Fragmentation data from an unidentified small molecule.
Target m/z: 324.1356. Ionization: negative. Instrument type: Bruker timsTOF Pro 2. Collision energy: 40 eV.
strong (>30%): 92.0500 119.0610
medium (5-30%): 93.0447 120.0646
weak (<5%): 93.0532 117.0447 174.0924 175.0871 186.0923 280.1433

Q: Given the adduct [M-H]-, what is the neutral mass? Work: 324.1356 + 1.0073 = 325.1429 Da.
39 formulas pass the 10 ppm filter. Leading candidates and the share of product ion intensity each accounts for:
C9H21FN7O3P +0.4 ppm, 99%
C18H19N3O3 +0.7 ppm, 100%
C15H20FN3O4 -2.8 ppm, 100%
C12H20N7O2P +3.9 ppm, 100%
C11H16FN9O2 +5.5 ppm, 100%
Rather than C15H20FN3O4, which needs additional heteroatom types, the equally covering C18H19N3O3 is selected (+0.7 ppm, RDBE 11).
What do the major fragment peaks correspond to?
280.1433 C17H18N3O-, loss of carbon dioxide (CO2)
119.0610 C7H7N2-, loss of C11H11NO3
93.0447 C5H5N2-, loss of C13H13NO3
92.0500 C6H6N-, loss of C12H12N2O3
Here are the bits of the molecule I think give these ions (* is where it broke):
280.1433 *c1cccc(N2CCCC(C(=O)Nc3ccccc3)C2)n1
92.0500 *Nc1ccccc1
Formula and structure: C18H19N3O3; O=C(O)c1cccc(N2CCCC(C(=O)Nc3ccccc3)C2)n1
